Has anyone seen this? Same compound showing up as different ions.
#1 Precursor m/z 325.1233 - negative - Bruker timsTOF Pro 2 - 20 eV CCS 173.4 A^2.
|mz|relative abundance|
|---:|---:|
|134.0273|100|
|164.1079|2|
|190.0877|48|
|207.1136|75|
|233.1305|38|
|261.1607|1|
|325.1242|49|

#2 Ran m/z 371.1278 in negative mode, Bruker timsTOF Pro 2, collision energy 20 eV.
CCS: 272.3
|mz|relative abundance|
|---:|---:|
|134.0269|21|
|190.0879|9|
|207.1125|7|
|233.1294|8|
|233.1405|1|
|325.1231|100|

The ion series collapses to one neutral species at 326.1306 from 325.1233 as [M-H]-, 326.1296 from 371.1278 as [M+HCOO]-.
Formula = C15H22N2O4S
Fragments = from the [M+HCOO]- precursor, 325.1231 C15H21N2O4S-; 233.1294 C13H17N2O2-; 207.1125 C11H15N2O2-; 190.0879 C11H12NO2-; 134.0269 C4H8NO2S-
Smiles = CC(CCc1ccc(O)cc1)NC(=O)N1CCS(=O)(=O)CC1
